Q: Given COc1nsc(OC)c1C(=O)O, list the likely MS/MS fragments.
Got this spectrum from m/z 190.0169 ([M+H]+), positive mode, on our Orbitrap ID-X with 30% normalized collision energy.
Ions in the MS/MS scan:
**+++ (30-100%)** 172.0062 [C6H6NO3S+], 176.0012 [C5H6NO4S+]
**++ (5-30%)** 156.9826 [C5H3NO3S+], 157.9904 [C5H4NO3S+], 190.0167 [C6H8NO4S+], 114.9846 [C4H3O2S+], 70.0285, 174.9933 [C5H5NO4S+], 104.0162 [C3H6NOS+], 58.9948, 90.0006, 88.9928
**+ (0-5%)** 83.9899 [C3H2NS+], 86.9897, 58.0286
